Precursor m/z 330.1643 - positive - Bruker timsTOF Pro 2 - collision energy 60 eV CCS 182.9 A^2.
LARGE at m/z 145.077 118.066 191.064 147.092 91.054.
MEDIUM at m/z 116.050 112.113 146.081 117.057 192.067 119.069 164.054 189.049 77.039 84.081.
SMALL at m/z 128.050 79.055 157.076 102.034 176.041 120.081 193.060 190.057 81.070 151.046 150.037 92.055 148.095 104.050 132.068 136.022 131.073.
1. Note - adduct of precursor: [M+H]+
2. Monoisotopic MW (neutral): 329.1562
3. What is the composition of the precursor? C18H24N3OS+
4. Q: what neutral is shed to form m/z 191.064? C8H13NO
5. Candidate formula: C18H23N3OS
6. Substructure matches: amide; nitrile; thioether; pyridine
7. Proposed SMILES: CCN(C(=O)CSc1nc(C)c(C)c(C)c1C#N)C1=CCCC1
